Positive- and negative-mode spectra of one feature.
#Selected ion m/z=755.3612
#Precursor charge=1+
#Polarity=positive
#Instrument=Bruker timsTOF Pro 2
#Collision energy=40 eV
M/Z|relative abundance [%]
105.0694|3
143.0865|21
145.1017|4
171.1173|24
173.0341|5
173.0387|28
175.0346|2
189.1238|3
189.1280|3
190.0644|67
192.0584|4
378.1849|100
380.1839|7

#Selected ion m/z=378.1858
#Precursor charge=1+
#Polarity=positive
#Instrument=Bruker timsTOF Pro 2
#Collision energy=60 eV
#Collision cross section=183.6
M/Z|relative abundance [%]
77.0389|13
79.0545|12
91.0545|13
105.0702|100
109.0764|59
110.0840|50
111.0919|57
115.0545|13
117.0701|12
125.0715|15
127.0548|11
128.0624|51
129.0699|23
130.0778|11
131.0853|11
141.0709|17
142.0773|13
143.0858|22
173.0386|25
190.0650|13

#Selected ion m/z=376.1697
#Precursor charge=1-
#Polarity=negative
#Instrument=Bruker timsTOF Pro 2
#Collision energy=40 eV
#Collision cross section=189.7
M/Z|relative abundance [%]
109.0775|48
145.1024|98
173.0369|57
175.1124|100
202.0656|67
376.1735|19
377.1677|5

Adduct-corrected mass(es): 377.1770 from 755.3612 as [2M+H]+; 377.1785 from 378.1858 as [M+H]+; 377.1770 from 376.1697 as [M-H]-.
What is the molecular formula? C19H27N3O3S. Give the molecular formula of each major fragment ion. from the [2M+H]+ precursor, 378.1849 C19H28N3O3S+, 190.0644 C6H12N3O2S+, 171.1173 C13H15+, 145.1017 C11H13+, 143.0865 C11H11+. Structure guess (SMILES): Cc1c(S(=O)(=O)NCC2(c3ccccc3C)CCOCC2)c(C)nn1C.
